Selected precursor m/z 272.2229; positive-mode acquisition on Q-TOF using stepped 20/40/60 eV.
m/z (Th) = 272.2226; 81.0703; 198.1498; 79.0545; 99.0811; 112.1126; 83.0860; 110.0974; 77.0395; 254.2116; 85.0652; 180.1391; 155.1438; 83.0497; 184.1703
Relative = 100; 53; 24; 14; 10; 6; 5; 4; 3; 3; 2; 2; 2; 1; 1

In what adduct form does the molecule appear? [M+H]+
Major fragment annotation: 198.1498 C11H20NO2+, 112.1126 C7H14N+, 99.0811 C6H11O+, 81.0703 C6H9+, 79.0545 C6H7+
The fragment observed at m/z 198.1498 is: C11H20NO2+
Q: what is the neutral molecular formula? C15H29NO3
What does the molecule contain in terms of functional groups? alcohol; secondary amine
Structural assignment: CC(C)COC1CC(NCC2(O)CCOC2)C1(C)C
